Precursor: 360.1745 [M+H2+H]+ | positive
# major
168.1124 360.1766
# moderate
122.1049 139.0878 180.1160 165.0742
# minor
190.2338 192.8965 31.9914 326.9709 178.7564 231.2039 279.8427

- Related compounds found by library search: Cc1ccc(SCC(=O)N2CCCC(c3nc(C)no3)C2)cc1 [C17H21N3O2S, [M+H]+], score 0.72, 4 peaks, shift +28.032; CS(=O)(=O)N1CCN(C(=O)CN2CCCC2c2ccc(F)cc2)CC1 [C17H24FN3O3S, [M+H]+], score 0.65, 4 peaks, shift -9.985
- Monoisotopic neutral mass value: 357.1511
- From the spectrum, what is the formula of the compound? C19H23N3O2S
- Give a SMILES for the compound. Cc1noc(C2CCCN(C(=O)CSc3ccc4c(c3)CCC4)C2)n1
- MS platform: Bruker timsTOF Pro 2
- Which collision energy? 20/40/60 eV combined
- CCS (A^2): 177.9
